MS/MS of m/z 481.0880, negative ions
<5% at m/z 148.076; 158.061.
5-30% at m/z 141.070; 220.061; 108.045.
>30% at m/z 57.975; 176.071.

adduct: [M-H]-
candidate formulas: C24H25ClF2O2S2 (0.0 ppm), C11H21ClF6N6O4S (+3.1 ppm), C24H22N2O5S2 (-3.6 ppm), C13H18F3N10O3PS (-4.4 ppm); 244 CHNOPSFCl formulas within 5 ppm
formula: C24H22N2O5S2
precursor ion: C24H21N2O5S2-
fragments: 220.061 C11H10NO4-; 176.071 C10H10NO2-; 158.061 C10H8NO-; 148.076 C9H10NO-; 108.045 C6H6NO-; 57.975 CNS-
rdbe: 15
smiles: CC(=Cc1ccccc1)C=C1SC(=S)N(CCCC(=O)Nc2ccc(C(=O)O)c(O)c2)C1=O
instrument: Orbitrap ID-X
collision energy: 60% (normalized)
